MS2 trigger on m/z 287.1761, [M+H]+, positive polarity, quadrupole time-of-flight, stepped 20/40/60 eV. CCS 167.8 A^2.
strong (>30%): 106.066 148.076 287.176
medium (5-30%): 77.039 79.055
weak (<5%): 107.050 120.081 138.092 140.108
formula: C17H22N2O2
smiles: CC(=O)Nc1cccc(CN2CC3C4CCC(O4)C3C2)c1
